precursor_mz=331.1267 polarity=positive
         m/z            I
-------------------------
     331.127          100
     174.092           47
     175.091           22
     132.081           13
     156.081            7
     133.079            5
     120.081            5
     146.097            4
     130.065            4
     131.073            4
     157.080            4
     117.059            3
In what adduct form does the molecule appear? [M+H]+. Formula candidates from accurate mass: C15H17F3N2O3 (+0.9 ppm), C12H19ClN6O3 (-3.9 ppm), C15H23ClN2O2S (+7.7 ppm), C18H22N2S2 (-9.1 ppm); 66 CHNOPSFCl formulas within 10 ppm. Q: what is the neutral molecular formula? C15H17F3N2O3. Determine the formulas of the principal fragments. 132.081 C9H10N+, 131.073 C9H9N+, 130.065 C9H8N+, 120.081 C8H10N+. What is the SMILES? C(=O)(COCC(F)(F)F)NC(C)c1ccc2c(c1)CCC(=O)N2. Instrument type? Bruker timsTOF Pro 2. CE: 20/40/60 eV combined. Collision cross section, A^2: 181.7.
